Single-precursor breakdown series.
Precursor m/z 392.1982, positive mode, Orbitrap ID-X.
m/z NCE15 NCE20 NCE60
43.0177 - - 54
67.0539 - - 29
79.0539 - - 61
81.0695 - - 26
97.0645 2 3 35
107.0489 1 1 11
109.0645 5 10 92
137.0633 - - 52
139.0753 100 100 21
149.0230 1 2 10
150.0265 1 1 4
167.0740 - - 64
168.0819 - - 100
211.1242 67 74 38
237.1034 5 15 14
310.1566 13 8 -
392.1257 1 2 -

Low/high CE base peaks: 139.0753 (C8H11O2+) / 168.0819 (C9H11FNO+).
1. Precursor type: [M+H]+
2. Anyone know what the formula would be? C20H26FN3O4
3. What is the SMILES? COCC(NC(=O)N1CCN(c2ccc(F)c(OC)c2)CC1)c1ccc(C)o1
